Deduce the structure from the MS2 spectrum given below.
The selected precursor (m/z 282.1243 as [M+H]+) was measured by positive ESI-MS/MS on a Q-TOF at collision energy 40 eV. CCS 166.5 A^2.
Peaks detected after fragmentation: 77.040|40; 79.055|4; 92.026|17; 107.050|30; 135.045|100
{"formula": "C16H15N3O2", "smiles": "CCc1cccnc1-c1noc(-c2ccc(OC)cc2)n1"}
